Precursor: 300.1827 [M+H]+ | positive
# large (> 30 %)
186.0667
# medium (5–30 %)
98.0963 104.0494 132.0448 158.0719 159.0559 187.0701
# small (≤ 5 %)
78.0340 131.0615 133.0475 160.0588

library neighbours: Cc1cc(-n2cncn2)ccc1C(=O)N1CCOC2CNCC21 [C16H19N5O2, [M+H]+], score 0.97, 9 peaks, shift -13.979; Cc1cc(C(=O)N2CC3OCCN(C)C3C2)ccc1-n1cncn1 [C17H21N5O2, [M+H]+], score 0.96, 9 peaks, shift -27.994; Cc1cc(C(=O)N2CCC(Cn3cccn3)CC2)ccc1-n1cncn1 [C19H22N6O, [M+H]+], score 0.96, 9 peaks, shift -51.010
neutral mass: 299.1746
formula: C16H21N5O
smiles: Cc1cc(-n2cncn2)ccc1C(=O)NC1CCN(C)CC1
instrument: Bruker timsTOF Pro 2
collision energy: 40 eV
ccs: 178.4
